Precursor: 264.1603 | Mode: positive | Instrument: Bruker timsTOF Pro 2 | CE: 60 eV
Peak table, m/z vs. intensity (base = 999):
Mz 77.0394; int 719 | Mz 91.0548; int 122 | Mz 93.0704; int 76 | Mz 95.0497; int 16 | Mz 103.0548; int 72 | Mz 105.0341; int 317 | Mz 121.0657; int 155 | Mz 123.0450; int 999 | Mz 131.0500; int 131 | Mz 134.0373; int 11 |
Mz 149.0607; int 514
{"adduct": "[M+H]+", "formula": "C15H21NO3", "smiles": "OC1CCCCC1NCc1ccc2c(c1)OCCO2", "name": "2-{[(2,3-dihydro-1,4-benzodioxin-6-yl)methyl]amino}cyclohexan-1-ol"}
